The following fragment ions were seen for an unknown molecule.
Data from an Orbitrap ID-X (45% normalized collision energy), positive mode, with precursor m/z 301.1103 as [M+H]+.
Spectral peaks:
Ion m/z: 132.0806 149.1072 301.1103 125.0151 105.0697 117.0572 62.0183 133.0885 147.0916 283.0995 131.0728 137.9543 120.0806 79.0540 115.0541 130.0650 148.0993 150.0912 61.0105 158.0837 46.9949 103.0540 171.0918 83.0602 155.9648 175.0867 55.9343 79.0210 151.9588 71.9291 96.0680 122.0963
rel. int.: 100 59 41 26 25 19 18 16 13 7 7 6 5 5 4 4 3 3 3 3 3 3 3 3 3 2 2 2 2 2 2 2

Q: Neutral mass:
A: 300.1029
Q: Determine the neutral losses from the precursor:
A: H2O (water) to 283.0995
Q: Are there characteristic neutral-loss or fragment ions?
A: 125.0151 = chlorobenzyl
Q: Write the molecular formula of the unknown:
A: C17H17ClN2O
Q: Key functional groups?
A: amide; benzene ring; pyridine; aryl chloride
Q: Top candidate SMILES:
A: O=C(Cc1ccc(Cl)cc1)NCc1cncc(C2CC2)c1
